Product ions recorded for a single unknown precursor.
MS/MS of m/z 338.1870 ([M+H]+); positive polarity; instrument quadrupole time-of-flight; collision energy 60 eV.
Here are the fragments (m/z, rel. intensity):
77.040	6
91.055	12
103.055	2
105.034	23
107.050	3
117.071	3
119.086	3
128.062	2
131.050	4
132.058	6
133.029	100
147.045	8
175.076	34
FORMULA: C20H23N3O2
SMILES: CC1(C)COc2c(C(=O)N3CCC(c4ccncn4)CC3)cccc21
